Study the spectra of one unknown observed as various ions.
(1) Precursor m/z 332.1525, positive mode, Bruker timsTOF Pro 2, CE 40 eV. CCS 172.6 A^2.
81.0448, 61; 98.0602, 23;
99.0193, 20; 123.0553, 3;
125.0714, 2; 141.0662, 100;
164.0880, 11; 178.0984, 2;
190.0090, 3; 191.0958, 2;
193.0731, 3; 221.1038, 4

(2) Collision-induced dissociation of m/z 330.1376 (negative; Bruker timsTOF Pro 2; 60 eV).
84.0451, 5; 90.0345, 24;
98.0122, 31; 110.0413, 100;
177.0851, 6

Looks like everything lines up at 331.1452 from 332.1525 as [M+H]+, 331.1449 from 330.1376 as [M-H]- neutral.
Q: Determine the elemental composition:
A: C16H18FN5O2
Q: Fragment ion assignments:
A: from the [M-H]- precursor, 177.0851 C10H10FN2-; 110.0413 C6H5FN-; 90.0345 C6H4N-; 84.0451 C4H6NO-
Q: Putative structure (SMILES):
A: O=C(NCc1cc[nH]n1)NC1CCCN(c2cccc(F)c2)C1=O
